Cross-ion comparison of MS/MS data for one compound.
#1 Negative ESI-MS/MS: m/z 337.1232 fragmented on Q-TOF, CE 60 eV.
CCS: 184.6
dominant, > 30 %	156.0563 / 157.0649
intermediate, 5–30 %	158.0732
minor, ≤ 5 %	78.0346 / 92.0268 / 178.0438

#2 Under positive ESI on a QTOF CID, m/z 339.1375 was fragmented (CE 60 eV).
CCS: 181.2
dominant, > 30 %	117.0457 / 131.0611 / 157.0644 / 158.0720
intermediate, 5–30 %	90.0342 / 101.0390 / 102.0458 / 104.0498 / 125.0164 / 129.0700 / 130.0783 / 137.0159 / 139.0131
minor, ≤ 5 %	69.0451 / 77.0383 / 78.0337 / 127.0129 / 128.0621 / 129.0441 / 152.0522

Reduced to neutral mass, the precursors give 338.1305 from 337.1232 as [M-H]-, 338.1302 from 339.1375 as [M+H]+.
Q: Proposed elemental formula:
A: C19H19ClN4
Q: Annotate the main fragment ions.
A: from the [M+H]+ precursor, 158.0720 C9H8N3+; 157.0644 C9H7N3+; 137.0159 C8H6Cl+; 131.0611 C8H7N2+; 104.0498 C7H6N+
Q: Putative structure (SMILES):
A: Clc1ccc(C2(CNC(c3cccnc3)c3ncc[nH]3)CC2)cc1
